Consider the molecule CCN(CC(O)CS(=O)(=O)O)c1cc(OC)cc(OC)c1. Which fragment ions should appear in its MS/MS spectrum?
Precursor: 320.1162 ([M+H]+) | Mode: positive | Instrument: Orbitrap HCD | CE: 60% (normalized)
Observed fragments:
**big peaks (> 30 %)** 166.0864
**mid-size peaks (5–30 %)** 190.0867 192.1022 176.0709 153.0784 178.0866 177.0787 124.0756 181.1102
**small peaks (≤ 5 %)** 161.0836 138.0675 180.1022 204.1025 194.1180 160.0758 162.0550
